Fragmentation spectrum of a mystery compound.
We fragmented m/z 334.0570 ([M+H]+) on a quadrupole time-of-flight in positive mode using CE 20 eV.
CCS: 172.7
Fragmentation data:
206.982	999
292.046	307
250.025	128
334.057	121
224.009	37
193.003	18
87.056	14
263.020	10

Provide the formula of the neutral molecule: C13H11ClF3N3O2. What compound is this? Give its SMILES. Cc1nc(CN(C)C(=O)c2cc(Cl)cc(C(F)(F)F)c2)no1. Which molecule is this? 3-chloro-N-methyl-N-[(5-methyl-1,2,4-oxadiazol-3-yl)methyl]-5-(trifluoromethyl)benzamide.
